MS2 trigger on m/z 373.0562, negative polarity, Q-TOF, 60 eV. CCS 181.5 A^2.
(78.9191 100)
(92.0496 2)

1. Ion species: [M-H]-
2. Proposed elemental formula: C18H19BrN2O2
3. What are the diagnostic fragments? 78.9191 = bromide
4. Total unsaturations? 10
5. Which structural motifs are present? carboxylic acid; tertiary amine; benzene ring; pyridine; aryl bromide
6. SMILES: CN(Cc1ncccc1C(=O)O)CC1(c2ccc(Br)cc2)CC1
7. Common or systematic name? 2-[({[1-(4-bromophenyl)cyclopropyl]methyl}(methyl)amino)methyl]pyridine-3-carboxylic acid
